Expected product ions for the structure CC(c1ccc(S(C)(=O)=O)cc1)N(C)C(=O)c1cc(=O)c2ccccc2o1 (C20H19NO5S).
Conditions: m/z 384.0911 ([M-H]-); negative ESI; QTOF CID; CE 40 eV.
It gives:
145.030 100 / 207.048 68 / 221.027 65 / 93.034 42 / 192.024 42
220.089 39 / 284.051 31 / 207.053 31 / 166.009 30 / 168.026 29
248.086 27 / 142.042 23
